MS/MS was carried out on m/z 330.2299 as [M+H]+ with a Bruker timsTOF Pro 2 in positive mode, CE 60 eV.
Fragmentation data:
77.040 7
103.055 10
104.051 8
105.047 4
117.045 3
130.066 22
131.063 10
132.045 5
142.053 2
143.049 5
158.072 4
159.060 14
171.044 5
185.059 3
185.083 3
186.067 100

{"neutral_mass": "329.2216", "precursor_ion": "C18H28N5O+", "fragments": "186.067 C10H8N3O+, 171.044 C9H5N3O+, 158.072 C9H8N3+", "formula": "C18H27N5O", "rdbe": "8", "groups": "amide; tertiary amine; pyridine; pyrazole", "smiles": "c1(-c2ccncc2)nn(C)cc1C(=O)NC(CC(C)C)CN(C)C"}
